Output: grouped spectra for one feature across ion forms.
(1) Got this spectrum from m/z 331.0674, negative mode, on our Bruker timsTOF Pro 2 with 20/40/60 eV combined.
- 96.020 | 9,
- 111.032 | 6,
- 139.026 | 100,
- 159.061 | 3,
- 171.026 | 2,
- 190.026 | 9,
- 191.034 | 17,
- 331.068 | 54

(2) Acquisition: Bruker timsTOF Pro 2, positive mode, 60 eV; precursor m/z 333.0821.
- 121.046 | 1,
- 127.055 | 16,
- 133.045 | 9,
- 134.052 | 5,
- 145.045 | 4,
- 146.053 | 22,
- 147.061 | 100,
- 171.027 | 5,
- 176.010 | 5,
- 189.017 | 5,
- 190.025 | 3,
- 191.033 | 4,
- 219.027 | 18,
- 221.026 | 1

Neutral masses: 332.0747 from 331.0674 as [M-H]-, 332.0748 from 333.0821 as [M+H]+.
1. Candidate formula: C15H13FN4O2S
2. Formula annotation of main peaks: from the [M+H]+ precursor, 219.027 C12H8FOS+, 191.033 C11H8FS+, 190.025 C11H7FS+, 189.017 C11H6FS+, 176.010 C10H5FS+
3. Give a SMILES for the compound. Cc1sc(C(=O)NCc2n[nH]c(=O)[nH]2)cc1-c1ccc(F)cc1
